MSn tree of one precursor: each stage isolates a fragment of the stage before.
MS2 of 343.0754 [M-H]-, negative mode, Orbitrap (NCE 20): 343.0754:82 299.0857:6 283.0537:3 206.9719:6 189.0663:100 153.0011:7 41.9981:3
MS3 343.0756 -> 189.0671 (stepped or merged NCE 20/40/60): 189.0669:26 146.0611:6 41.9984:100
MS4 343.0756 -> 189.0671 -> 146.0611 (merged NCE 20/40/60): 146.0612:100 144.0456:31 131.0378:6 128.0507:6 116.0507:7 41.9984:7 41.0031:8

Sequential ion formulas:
C17H15N2O4S- -(C7H6O2S)-> C10H9N2O2- -(CHNO)-> C9H8NO-
What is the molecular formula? C17H16N2O4S. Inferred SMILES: N(C(=O)c1ccc2c(c1)CCC(=O)N2)C(CC(=O)O)c1cccs1.
